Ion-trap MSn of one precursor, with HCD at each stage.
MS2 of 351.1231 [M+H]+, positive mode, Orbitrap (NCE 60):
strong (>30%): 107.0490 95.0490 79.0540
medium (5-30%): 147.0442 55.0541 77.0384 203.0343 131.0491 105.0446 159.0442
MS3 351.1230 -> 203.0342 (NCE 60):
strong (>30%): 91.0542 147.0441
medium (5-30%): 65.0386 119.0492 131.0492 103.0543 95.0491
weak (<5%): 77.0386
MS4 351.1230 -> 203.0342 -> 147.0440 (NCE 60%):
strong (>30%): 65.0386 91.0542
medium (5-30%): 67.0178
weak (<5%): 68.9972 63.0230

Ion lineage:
C21H19O5+ -(C10H12O)-> C11H7O4+ -(C2O2)-> C9H7O2+
Formula: C21H18O5
Smiles: O=c1ccc2c(OCCCCOc3ccccc3)c3ccoc3cc2o1
Name: 5-(4-Phenoxybutoxy)psoralen
